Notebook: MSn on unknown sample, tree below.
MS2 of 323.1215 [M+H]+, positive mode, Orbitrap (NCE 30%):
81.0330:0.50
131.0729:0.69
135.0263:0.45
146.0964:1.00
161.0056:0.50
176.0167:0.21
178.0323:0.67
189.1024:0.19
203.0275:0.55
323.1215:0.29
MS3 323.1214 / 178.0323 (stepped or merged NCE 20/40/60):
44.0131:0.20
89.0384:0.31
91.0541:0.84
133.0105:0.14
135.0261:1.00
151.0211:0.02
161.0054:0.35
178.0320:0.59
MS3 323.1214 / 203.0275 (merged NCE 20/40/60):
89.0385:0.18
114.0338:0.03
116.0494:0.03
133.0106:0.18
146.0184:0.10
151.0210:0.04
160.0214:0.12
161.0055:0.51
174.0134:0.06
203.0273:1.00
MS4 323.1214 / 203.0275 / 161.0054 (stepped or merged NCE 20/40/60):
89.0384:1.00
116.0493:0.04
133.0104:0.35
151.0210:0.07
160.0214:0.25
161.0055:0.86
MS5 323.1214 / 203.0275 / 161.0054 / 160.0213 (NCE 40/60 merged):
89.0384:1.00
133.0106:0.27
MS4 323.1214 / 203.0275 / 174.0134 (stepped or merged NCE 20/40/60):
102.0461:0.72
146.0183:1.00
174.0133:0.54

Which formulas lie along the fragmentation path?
C19H19N2OS+, minus C10H11N gives C9H8NOS+
C19H19N2OS+, minus C9H12 gives C10H7N2OS+, minus CH2N2 gives C9H5OS+
C19H19N2OS+, minus C9H12 gives C10H7N2OS+, minus HN2 gives C10H6OS+
{"formula": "C19H18N2OS", "smiles": "Cc1cc(C)c(C=NNC(=O)c2csc3ccccc23)c(C)c1"}
